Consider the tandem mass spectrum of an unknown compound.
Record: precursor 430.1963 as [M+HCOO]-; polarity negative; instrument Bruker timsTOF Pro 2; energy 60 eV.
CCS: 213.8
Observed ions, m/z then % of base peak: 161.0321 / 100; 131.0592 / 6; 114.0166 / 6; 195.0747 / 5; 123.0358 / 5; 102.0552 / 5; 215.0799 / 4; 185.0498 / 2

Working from [M+HCOO]-: M = 430.1963 - 44.9982 = 385.1981 Da.
Accurate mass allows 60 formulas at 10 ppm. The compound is C19H26F3N3O2 (+1.0 ppm, 7 rings plus double bonds).
Key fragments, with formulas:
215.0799 C10H10F3N2-, loss of C10H17NO4
161.0321 C6H4F3N2-, loss of C14H23NO4
123.0358 C6H4FN2-, loss of C14H23F2NO4
102.0552 C4H8NO2-, loss of C16H19F3N2O2
With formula C19H26F3N3O2, the structure that explains the spectrum is COCCC(=O)NC1C2CCCN(c3ccc(C(F)(F)F)cn3)C2C1(C)C.
